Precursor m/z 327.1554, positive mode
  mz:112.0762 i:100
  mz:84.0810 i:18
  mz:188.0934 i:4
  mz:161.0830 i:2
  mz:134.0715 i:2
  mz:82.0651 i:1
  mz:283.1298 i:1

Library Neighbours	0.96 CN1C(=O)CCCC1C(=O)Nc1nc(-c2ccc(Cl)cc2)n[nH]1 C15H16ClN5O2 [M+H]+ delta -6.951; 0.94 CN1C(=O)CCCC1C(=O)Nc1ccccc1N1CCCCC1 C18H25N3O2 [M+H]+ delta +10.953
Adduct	[M+H]+
Formula	C16H18N6O2
Fragments	188.0934 C9H10N5+, 112.0762 C6H10NO+, 84.0810 C5H10N+
Diagnostic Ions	84.0810 = tetrahydropyridinium (piperidine type)
Smiles	Cc1cc(C)n2ncc(-c3noc(C4CCCC(=O)N4C)n3)c2n1
Instrument	Bruker timsTOF Pro 2
Collision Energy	40 eV
Ccs	170.6
